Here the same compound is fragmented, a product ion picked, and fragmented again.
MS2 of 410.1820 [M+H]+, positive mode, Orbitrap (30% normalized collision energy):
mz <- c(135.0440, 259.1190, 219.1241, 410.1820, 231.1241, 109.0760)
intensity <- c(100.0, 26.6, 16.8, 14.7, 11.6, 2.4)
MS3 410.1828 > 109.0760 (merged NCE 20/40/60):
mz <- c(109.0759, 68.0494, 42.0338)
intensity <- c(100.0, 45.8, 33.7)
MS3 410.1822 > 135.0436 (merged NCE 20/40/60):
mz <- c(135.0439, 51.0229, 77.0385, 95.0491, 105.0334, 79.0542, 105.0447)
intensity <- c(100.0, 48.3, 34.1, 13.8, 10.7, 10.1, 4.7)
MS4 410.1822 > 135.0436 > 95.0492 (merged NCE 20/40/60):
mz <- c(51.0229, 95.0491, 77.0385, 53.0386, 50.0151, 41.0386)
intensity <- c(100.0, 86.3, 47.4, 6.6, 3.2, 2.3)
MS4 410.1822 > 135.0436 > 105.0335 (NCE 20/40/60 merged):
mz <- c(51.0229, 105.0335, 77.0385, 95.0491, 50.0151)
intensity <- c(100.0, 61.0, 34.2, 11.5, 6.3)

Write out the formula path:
C21H24N5O4+ -(C15H15N3O4)-> C6H9N2+
C21H24N5O4+ -(C13H17N5O2)-> C8H7O2+ -(C2O)-> C6H7O+
C21H24N5O4+ -(C13H17N5O2)-> C8H7O2+ -(CH2O)-> C7H5O+
FORMULA	C21H23N5O4
SMILES	c1(-n2nc(C)cc2C)nc(C)c(C)c(=O)n1CC(=O)NCc1ccc2c(c1)OCO2
